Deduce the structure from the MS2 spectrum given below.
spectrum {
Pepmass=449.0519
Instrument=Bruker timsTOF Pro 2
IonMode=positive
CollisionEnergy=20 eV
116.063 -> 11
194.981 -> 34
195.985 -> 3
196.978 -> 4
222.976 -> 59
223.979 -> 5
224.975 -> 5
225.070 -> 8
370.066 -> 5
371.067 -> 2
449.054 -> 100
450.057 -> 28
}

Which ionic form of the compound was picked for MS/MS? [M+H]+. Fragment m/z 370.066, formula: C19H19BrN2O+. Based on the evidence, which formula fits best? C20H21BrN2O3S. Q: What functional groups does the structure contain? amide; aniline nitrogen; sulfonamide; benzene ring; aryl bromide. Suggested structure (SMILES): C1c2ccccc2N(S(C)(=O)=O)CCN1C(=O)C1(c2cccc(Br)c2)CC1. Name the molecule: 4-[1-(3-bromophenyl)cyclopropanecarbonyl]-1-methanesulfonyl-2,3,4,5-tetrahydro-1H-1,4-benzodiazepine.
